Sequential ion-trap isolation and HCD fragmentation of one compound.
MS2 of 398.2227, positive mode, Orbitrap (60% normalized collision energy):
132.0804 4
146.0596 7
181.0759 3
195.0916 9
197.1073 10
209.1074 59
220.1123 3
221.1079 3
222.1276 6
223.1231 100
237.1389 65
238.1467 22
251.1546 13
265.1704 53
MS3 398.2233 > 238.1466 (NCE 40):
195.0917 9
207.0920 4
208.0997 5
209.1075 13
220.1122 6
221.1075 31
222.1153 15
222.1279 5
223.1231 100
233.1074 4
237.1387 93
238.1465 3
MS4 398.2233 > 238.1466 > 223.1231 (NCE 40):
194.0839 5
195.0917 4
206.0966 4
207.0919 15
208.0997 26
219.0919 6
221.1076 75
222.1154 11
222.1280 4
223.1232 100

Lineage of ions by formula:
C26H28N3O+ -(C10H10NO)-> C16H18N2+ -(CH3)-> C15H15N2+
Adduct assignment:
[M+H]+
From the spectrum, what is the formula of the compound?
C26H27N3O
Compound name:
STAT5-IN-2
Elucidated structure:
CC1(C)CCN(CCOc2ccc3[nH]ccc3c2)c2ccc(-c3cccnc3)cc21
